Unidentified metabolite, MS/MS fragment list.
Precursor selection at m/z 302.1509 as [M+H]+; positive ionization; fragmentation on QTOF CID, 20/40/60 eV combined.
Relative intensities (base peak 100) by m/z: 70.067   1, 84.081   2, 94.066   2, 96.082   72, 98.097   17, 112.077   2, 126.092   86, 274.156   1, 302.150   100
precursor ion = C16H20N3O3+
fragments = 126.092 C7H12NO+, 98.097 C6H12N+, 96.082 C6H10N+
formula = C16H19N3O3
rdbe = 9
smiles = COc1ccccc1-c1noc(C2CN3CCCC3CO2)n1
name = 5-{hexahydro-1H-pyrrolo[2,1-c][1,4]oxazin-3-yl}-3-(2-methoxyphenyl)-1,2,4-oxadiazole
